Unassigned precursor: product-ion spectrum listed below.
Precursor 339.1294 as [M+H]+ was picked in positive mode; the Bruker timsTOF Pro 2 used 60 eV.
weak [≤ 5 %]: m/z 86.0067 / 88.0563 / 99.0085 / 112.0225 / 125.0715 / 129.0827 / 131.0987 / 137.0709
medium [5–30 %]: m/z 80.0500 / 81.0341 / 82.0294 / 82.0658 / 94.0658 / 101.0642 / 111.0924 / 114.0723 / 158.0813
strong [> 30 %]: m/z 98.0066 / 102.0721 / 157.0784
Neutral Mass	338.1213
Precursor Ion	C15H20FN4O2S+
Fragments	131.0987 C6H12FN2+; 114.0723 C6H9FN+; 111.0924 C6H11N2+; 102.0721 C5H9FN+; 101.0642 C5H8FN+; 88.0563 C4H7FN+; 82.0658 C5H8N+; 80.0500 C5H6N+
Formula	C15H19FN4O2S
Rdbe	8
Groups	tertiary amine; urea; pyrrolidine; furan; thiazole
Smiles	O=C(NCc1ccoc1)NCC1CC(F)CN1Cc1nccs1
